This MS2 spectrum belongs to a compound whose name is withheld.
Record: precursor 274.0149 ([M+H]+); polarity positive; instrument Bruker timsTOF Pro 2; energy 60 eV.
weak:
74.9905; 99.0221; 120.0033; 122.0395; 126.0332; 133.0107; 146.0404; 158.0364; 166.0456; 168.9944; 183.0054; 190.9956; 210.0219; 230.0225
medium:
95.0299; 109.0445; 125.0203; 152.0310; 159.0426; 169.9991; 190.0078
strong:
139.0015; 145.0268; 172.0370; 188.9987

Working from [M+H]+: M = 274.0149 - 1.0073 = 273.0076 Da.
Of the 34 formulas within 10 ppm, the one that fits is C11H6F3NO2S (+1.8 ppm, RDBE 8).
Breaking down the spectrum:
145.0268 C7H4F3+, loss of C4H3NO2S
125.0203 C7H3F2+, loss of C4H4FNO2S
109.0445 C7H6F+, loss of C4HF2NO2S
Formula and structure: C11H6F3NO2S; O=C(O)c1cnc(-c2ccc(C(F)(F)F)cc2)s1
